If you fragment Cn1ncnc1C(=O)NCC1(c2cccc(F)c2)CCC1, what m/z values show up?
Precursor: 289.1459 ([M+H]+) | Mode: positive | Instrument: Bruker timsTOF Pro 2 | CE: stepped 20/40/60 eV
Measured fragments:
m_z: [83.030, 84.057, 109.046, 127.062, 135.061, 163.093, 289.147]
abundance: [9, 5, 100, 5, 3, 11, 18]
ion: [null, "C3H6N3+", "C7H6F+", "C4H7N4O+", "C9H8F+", "C11H12F+", "C15H18FN4O+"]
CCS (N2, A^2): 164.2
